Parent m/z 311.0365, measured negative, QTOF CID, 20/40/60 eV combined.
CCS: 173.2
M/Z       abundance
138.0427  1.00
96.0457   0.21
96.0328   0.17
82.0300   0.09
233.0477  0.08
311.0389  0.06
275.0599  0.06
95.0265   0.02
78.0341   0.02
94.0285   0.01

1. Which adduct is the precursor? [M-H]-
2. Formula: C14H14Cl2N2O2
3. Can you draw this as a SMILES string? c1(C(C)NC(=O)Cc2cc(C)on2)ccc(Cl)cc1Cl
